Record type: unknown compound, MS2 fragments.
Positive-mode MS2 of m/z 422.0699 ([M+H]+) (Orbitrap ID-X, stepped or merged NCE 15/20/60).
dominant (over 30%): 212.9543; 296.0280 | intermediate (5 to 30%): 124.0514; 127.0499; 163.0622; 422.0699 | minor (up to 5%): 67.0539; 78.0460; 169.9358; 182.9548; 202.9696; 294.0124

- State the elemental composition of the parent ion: C18H21BrN3O4+
- Assignment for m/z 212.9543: C8H6BrO2+
- Loss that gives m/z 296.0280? C5H6N2O2
- Identify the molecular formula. C18H20BrN3O4
- How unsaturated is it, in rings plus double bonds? 10
- Which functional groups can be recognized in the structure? amide; methoxy; benzene ring; piperidine; pyrimidine; aryl bromide
- In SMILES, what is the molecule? C1CN(C(=O)c2cc(OC)ccc2Br)CCC1Oc1ncc(OC)cn1
